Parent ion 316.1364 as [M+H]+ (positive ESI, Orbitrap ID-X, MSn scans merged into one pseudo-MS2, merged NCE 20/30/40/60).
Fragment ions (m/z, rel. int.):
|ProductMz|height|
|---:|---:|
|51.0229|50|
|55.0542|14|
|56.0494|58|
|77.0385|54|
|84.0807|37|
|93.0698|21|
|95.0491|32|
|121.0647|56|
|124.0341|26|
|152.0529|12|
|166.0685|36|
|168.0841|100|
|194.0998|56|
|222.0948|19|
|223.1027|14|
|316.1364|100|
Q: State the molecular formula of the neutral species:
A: C18H21NO2S
Q: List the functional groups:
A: amide; benzene ring; piperidine; thiophene
Q: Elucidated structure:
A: CC(Oc1ccccc1)C(=O)N1CCC(c2ccsc2)CC1
